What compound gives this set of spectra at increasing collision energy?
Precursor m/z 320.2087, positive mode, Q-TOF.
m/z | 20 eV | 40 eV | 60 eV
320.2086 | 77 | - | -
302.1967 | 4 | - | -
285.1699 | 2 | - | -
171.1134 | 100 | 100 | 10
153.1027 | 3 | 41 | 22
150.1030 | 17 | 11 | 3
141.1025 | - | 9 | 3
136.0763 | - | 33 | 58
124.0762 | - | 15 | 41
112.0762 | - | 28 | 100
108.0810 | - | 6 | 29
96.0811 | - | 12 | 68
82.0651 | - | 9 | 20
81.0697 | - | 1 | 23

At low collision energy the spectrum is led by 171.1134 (C8H15N2O2+); at high energy, 112.0762 (C6H10NO+) takes over.
Adduct: [M+H]+
Fragments: 171.1134 C8H15N2O2+, 153.1027 C8H13N2O+, 150.1030 C8H12N3+, 136.0763 C8H10NO+, 124.0762 C7H10NO+, 112.0762 C6H10NO+, 108.0810 C7H10N+, 96.0811 C6H10N+
Formula: C16H25N5O2
Smiles: NC(=O)CC1(O)CCCN(Cc2nnc(C3CC3)n2C2CC2)C1
